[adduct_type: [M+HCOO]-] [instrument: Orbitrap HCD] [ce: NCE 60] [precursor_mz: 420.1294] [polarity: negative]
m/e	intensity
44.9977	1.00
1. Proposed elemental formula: C18H16F3N5O
2. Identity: 1-{[1,2,4]TRIAZOLO[4,3-A]PYRIDIN-3-YL}-4-[4-(TRIFLUOROMETHYL)BENZOYL]PIPERAZINE
3. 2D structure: C1CN(c2nnc3ccccn23)CCN1C(=O)c1ccc(C(F)(F)F)cc1
